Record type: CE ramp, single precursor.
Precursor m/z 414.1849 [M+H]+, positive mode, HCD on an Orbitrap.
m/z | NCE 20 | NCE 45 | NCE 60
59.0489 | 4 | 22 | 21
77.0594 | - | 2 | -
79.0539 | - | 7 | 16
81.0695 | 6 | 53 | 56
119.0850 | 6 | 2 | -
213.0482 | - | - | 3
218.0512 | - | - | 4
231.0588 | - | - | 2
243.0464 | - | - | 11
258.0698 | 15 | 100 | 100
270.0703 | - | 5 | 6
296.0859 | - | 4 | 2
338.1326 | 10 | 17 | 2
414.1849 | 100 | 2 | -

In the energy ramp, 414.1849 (C22H28N3O3S+) starts as the base peak and 258.0698 (C13H12N3OS+) ends as it.
{"fragments": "338.1326 C19H20N3OS+; 258.0698 C13H12N3OS+; 81.0695 C6H9+; 79.0539 C6H7+; 59.0489 C3H7O+", "formula": "C22H27N3O3S", "smiles": "COCCOC1CCC(Nc2cc(=O)n(C)c3ccc(-c4cncs4)cc23)CC1", "name": "CD38 inhibitor 1"}
